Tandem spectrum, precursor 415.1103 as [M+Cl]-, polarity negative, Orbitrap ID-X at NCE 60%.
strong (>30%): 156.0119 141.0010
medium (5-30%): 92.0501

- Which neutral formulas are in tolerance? C18H24N2O5S (+0.8 ppm), C17H26ClFO6 (+1.9 ppm), C10H19F2N10O2P (+2.9 ppm), C23H21FO4 (-3.9 ppm), C13H24F4N2O4S (+4.2 ppm); 61 CHNOPSFCl formulas within 5 ppm
- Top-ranked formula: C18H24N2O5S
- Inferred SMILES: C=CCC(C)NC(=O)C1CCN(S(=O)(=O)c2ccc(C(=O)O)cc2)CC1
